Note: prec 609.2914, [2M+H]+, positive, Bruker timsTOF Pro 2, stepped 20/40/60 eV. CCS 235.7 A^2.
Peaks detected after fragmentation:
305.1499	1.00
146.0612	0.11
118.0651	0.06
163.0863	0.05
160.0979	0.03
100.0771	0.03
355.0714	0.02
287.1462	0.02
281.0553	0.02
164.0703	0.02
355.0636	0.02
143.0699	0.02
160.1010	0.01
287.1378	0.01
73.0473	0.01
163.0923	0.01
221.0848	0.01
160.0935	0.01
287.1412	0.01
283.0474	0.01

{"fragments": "305.1499 C16H21N2O4+; 146.0612 C9H8NO+; 118.0651 C8H8N+", "formula": "C16H20N2O4", "groups": "carboxylic acid, amide, pyridine", "smiles": "O=C(O)CC1(NC(=O)C2CC2c2cccnc2)CCCOC1", "name": "rac-2-{3-[(1R,2R)-2-(pyridin-3-yl)cyclopropaneamido]oxan-3-yl}acetic acid"}
